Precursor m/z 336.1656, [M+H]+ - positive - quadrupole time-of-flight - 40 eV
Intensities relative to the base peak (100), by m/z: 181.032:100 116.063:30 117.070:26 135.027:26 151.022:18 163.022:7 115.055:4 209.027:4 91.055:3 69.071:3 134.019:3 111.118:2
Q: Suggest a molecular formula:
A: C18H25NO3S
Q: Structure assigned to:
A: N-(2,3-dimethylcyclohexyl)-1,1-dioxo-3,4-dihydro-2H-1lambda6-benzothiopyran-4-carboxamide
Q: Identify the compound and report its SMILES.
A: CC1CCCC(NC(=O)C2CCS(=O)(=O)c3ccccc32)C1C
